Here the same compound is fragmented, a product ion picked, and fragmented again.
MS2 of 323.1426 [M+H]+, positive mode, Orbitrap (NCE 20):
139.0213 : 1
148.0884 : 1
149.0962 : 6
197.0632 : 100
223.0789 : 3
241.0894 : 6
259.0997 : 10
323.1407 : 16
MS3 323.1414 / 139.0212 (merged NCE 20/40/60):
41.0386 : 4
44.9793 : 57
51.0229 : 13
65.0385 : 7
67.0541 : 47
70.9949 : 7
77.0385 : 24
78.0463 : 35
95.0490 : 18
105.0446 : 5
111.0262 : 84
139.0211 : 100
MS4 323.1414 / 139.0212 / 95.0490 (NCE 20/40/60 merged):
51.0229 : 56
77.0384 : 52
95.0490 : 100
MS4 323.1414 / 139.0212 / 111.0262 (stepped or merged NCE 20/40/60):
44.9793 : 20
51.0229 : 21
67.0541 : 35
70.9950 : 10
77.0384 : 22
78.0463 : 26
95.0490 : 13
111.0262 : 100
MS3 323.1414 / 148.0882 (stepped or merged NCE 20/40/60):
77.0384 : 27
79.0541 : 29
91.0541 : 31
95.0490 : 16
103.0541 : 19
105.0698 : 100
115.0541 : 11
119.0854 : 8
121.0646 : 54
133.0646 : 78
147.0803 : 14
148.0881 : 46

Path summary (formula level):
C16H23N2O3S+, minus C9H16N2O2 gives C7H7OS+, minus CS gives C6H7O+
C16H23N2O3S+, minus C9H16N2O2 gives C7H7OS+, minus CO gives C6H7S+
C16H23N2O3S+, minus C6H11N2O2S gives C10H12O+
1. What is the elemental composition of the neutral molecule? C16H22N2O3S
2. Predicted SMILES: CCOc1ccc(C(C)(C)C)cc1S(=O)(=O)n1ccc(C)n1
